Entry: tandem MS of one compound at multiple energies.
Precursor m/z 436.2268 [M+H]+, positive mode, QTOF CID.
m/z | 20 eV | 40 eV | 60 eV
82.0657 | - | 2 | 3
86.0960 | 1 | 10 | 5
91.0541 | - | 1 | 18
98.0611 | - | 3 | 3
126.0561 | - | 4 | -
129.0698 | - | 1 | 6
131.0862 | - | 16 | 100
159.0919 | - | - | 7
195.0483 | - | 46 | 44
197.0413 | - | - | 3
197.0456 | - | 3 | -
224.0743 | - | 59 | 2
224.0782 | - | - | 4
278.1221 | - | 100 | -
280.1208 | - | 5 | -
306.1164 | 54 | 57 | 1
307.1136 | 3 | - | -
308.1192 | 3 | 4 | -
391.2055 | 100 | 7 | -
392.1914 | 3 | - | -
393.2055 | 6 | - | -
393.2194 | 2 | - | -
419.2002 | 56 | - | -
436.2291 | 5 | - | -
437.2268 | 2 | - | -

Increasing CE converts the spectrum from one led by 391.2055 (C21H31N2O3S+) to one led by 131.0862 (C10H11+).
Fragment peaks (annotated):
419.2002 C22H31N2O4S+, 391.2055 C21H31N2O3S+, 306.1164 C16H20NO3S+, 278.1221 C15H20NO2S+, 224.0743 C11H14NO2S+, 195.0483 C10H11O2S+, 131.0862 C10H11+, 91.0541 C7H7+
From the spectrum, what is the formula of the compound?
C22H33N3O4S
Name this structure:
(2S)-3,3-dimethyl-2-{[1-(5,6,7,8-tetrahydronaphthalene-2-sulfonyl)piperidin-4-yl]formamido}butanamide
2D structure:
CC(C)(C)C(NC(=O)C1CCN(S(=O)(=O)c2ccc3c(c2)CCCC3)CC1)C(N)=O
